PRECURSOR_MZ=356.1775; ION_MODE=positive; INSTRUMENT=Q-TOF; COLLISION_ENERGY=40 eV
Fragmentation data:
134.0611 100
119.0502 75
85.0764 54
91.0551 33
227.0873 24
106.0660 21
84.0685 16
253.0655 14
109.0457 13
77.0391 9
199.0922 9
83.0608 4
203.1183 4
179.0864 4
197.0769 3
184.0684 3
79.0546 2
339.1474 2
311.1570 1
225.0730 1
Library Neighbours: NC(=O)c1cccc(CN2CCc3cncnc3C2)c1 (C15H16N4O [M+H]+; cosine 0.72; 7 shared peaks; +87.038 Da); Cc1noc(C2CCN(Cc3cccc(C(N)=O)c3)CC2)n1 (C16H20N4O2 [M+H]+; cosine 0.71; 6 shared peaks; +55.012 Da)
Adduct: [M+H]+
Formula: C20H22FN3O2
Fragments: 109.0457 C7H6F+; 85.0764 C4H9N2+; 84.0685 C4H8N2+
Smiles: NCc1cccc(C(=O)N2CCN(C(=O)Cc3ccccc3F)CC2)c1
